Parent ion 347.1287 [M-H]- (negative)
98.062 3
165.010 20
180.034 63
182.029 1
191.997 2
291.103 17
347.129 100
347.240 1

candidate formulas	C17H21ClN4O2 (+1.9 ppm), C16H29O2PS2 (+3.8 ppm), C12H19ClF2N8 (-8.5 ppm); 83 CHNOPSFCl formulas within 10 ppm
formula	C17H21ClN4O2
precursor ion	C17H20ClN4O2-
name	N-(7-chloro-1-methyl-1H-1,3-benzodiazol-2-yl)-1-propanoylpiperidine-3-carboxamide
smiles	O=C(Nc1nc2cccc(Cl)c2n1C)C1CCCN(C(=O)CC)C1
instrument	Bruker timsTOF Pro 2
collision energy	20/40/60 eV combined
ccs	183.8
